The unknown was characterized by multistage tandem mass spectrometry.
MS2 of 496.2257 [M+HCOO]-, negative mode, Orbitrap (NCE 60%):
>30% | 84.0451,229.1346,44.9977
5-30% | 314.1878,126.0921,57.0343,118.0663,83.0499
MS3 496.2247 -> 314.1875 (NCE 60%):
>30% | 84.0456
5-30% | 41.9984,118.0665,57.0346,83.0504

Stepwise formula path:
C27H31FN3O5- -(C9H7FO3)-> C18H24N3O2-
Formula: C26H30FN3O3
Smiles: O=C(NC(CN1CCCC1=O)c1ccccc1)C1CCCN(C(=O)Cc2ccc(F)cc2)C1
